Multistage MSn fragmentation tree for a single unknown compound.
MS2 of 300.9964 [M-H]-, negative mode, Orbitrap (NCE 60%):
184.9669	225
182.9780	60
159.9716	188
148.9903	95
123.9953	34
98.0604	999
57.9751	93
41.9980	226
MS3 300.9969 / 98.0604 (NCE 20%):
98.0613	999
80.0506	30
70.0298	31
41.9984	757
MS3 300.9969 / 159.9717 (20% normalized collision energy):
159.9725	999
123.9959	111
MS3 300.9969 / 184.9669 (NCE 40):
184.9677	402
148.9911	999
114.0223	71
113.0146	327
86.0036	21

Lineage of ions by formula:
C12H11Cl2N2OS-, minus C7H3Cl2NS gives C5H8NO-
C12H11Cl2N2OS-, minus C6H7NOS gives C6H4Cl2N-
formula: C12H12Cl2N2OS
smiles: O=C(NC(=S)Nc1ccc(Cl)cc1Cl)C1CCC1
name: N-[(2,4-dichlorophenyl)carbamothioyl]cyclobutanecarboxamide
